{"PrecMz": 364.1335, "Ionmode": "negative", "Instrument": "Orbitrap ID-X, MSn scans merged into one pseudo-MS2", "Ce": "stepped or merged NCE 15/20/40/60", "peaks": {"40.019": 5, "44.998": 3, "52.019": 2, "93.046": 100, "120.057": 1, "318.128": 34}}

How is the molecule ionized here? [M+HCOO]-
What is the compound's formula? C16H21N3O2S
What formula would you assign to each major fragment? 318.128 C16H20N3O2S-; 93.046 C5H5N2-; 40.019 C2H2N-
Neutral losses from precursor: CH2O2 (formic acid from the adduct) to 318.128
Functional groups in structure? sulfonamide, benzene ring, imidazole
Name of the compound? 5-(2,3,5,6-TETRAMETHYLBENZENESULFONYL)-1H,4H,5H,6H,7H-IMIDAZO[4,5-C]PYRIDINE
Can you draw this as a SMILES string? Cc1cc(C)c(C)c(S(=O)(=O)N2CCc3nc[nH]c3C2)c1C
